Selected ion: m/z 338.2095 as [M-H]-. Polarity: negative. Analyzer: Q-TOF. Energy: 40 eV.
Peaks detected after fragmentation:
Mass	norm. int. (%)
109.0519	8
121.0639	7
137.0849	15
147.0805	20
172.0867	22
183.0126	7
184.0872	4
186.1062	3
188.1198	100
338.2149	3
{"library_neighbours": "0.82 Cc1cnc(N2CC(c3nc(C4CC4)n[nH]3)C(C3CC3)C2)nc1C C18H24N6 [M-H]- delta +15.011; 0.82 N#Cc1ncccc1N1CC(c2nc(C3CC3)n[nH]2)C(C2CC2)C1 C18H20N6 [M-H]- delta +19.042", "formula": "C18H25N7", "fragments": "188.1198 C11H14N3-; 172.0867 C10H10N3-; 147.0805 C8H9N3-", "smiles": "c1(N2CC(c3nc(C4CC4)n[nH]3)C(C3CC3)C2)nccnc1NCC"}
